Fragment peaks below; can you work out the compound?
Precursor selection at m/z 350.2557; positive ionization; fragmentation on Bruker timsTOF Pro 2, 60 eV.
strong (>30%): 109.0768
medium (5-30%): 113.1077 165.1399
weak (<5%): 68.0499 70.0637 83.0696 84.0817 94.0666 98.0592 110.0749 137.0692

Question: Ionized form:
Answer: [M+H]+
Question: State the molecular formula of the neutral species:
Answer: C18H31N5O2
Question: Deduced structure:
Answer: Cc1nn(CC(C)C)c(C)c1CC(=O)N1CCCN(CC(N)=O)CC1
